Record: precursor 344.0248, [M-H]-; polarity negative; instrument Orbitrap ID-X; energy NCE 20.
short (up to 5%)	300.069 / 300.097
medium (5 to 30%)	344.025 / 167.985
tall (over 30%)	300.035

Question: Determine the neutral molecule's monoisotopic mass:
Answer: 345.0328
Question: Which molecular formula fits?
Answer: C13H10ClF2N3O4
Question: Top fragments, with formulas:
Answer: 300.035 C12H9ClF2N3O2-; 167.985 C7H3ClNO2-
Question: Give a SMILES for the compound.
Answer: C(=O)(Nc1ccc(OC(F)F)c(Cl)c1)c1c(C(=O)O)cnn1C
